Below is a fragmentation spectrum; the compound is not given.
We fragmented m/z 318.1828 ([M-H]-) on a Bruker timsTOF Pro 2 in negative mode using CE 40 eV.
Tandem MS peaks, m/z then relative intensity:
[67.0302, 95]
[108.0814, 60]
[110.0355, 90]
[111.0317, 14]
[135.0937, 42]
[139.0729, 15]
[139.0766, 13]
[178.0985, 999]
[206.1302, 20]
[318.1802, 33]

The [M-H]- assignment implies a neutral mass of 318.1828 + 1.0073 = 319.1901 Da.
17 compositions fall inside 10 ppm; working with C17H25N3O3 (+1.5 ppm; RDBE 7).
Given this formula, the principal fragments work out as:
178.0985 C9H12N3O-, loss of C8H12O2
135.0937 C8H11N2-, loss of C9H13NO3
110.0355 C4H4N3O-, loss of C13H20O2
108.0814 C7H10N-, loss of C10H14N2O3
67.0302 C3H3N2-, loss of C14H21NO3
Annotation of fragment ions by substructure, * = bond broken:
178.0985 *NC(=O)c1ccnn1C1CCCC1
135.0937 *c1ccnn1C1CCCC1
110.0355 *NC(=O)c1ccnn1*
108.0814 *CC1(N*)CCCCC1
Matched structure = 2-[1-(1-cyclopentyl-1H-pyrazole-5-amido)cyclohexyl]acetic acid, C17H25N3O3, O=C(O)CC1(NC(=O)c2ccnn2C2CCCC2)CCCCC1
